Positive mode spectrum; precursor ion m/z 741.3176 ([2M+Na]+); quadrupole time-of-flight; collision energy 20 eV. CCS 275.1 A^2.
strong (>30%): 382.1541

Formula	C19H22FN3O3
Precursor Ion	C38H44F2N6NaO6+
Fragments	382.1541 C19H22FN3NaO3+
